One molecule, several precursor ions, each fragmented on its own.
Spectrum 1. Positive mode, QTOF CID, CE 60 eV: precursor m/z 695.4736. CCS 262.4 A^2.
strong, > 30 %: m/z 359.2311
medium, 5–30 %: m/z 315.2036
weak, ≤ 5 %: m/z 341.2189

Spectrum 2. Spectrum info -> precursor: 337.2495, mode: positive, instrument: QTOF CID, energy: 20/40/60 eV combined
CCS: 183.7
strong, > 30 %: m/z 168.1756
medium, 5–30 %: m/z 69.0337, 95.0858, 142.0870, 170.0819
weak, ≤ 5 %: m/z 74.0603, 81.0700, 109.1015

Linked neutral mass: 336.2422 from 695.4736 as [2M+Na]+, 336.2422 from 337.2495 as [M+H]+
{"formula": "C19H32N2O3", "fragments": "from the [M+H]+ precursor, 170.0819 C8H12NO3+, 168.1756 C11H22N+, 142.0870 C7H12NO2+, 95.0858 C7H11+, 69.0337 C4H5O+", "smiles": "C1CCCC2(CC1)CCCN(C(=O)C(NC(=O)C1CC1)C(C)O)C2"}
